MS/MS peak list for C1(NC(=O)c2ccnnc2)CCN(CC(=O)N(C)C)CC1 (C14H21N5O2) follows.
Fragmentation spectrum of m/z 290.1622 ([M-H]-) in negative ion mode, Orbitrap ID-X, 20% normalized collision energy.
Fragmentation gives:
79.030 44
210.124 3
217.109 3
290.162 100
